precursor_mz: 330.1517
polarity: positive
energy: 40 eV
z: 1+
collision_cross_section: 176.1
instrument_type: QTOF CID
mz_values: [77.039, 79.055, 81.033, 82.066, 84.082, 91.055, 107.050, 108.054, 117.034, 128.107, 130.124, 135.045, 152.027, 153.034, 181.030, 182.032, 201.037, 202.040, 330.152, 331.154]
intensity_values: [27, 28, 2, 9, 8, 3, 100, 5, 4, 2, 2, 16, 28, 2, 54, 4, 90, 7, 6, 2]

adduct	[M+H]+
neutral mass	329.1439
precursor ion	C16H22F2NO4+
fragments	201.037 C9H7F2O3+; 181.030 C9H6FO3+; 152.027 C8H5FO2+; 84.082 C5H10N+; 82.066 C5H8N+
formula	C16H21F2NO4
rdbe	6
groups	alcohol; tertiary amine; benzene ring; pyrrolidine
smiles	CCOCC1CCN(Cc2ccc(CO)c3c2OC(F)(F)O3)C1
